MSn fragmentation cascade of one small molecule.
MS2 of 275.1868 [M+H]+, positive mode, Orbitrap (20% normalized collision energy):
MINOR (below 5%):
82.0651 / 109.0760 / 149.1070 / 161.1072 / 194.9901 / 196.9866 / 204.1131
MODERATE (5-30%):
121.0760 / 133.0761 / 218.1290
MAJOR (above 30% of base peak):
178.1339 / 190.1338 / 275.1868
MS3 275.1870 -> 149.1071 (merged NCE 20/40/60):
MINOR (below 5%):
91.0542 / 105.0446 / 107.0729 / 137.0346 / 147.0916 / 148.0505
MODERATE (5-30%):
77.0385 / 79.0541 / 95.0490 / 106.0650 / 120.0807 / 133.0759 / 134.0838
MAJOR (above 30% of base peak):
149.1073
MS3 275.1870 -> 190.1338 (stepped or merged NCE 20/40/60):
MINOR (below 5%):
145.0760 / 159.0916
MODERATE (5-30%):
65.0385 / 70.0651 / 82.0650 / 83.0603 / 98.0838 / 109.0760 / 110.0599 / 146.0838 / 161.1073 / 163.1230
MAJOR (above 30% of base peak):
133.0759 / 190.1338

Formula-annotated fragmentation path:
C15H23N4O+ -(C6H10N2O)-> C9H13N2+
C15H23N4O+ -(C4H7NO)-> C11H16N3+
FORMULA: C15H22N4O
SMILES: CN1CCN(c2ncccc2CNC(=O)C2CC2)CC1
